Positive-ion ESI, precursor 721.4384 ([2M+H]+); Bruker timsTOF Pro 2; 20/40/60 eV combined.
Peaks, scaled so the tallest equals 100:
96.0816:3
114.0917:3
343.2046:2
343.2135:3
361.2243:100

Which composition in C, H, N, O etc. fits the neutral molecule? C19H28N4O3. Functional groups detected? amide, alcohol, tertiary amine, morpholine. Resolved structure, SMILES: Cc1cnc(C(=O)N2CC(C)(C)OC3(CN(CC4(O)CCC4)C3)C2)cn1. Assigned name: 1-{[6,6-dimethyl-8-(5-methylpyrazine-2-carbonyl)-5-oxa-2,8-diazaspiro[3.5]nonan-2-yl]methyl}cyclobutan-1-ol.
